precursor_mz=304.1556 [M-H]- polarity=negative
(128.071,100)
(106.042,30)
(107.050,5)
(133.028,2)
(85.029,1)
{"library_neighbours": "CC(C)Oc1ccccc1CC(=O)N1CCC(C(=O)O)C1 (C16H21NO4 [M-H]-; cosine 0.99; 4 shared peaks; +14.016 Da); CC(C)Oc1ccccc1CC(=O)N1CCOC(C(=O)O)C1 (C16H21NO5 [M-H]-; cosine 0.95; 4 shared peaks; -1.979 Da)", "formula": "C17H23NO4", "precursor_ion": "C17H22NO4-", "fragments": "128.071 C6H10NO2-; 107.050 C7H7O-; 106.042 C7H6O-", "rdbe": "7", "smiles": "c1(OC(C)C)ccccc1CC(=O)N1CCC(C)(C(=O)O)C1", "instrument": "Bruker timsTOF Pro 2", "collision_energy": "40 eV", "ccs": "252.6"}
